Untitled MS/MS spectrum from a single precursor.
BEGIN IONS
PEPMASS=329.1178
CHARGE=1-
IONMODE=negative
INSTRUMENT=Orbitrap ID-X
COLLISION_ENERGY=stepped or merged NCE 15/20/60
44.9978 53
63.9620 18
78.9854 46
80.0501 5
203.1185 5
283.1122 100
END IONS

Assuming [M+HCOO]-, what neutral mass results? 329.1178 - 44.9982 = 284.1196 Da.
Mass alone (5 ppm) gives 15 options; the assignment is C13H20N2O3S, error +0.5 ppm, RDBE 5.
Product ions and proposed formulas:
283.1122 C13H19N2O3S-, loss of formic acid from the adduct (CH2O2)
203.1185 C12H15N2O-, loss of C2H6O4S
80.0501 C5H6N-, loss of C9H15NO5S
78.9854 CH3O2S-, loss of C13H18N2O3
63.9620 O2S-, loss of C14H21N2O3
Result: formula C13H20N2O3S, SMILES Cc1[nH]ccc1C(=O)N1CCCC(S(C)(=O)=O)CC1
Be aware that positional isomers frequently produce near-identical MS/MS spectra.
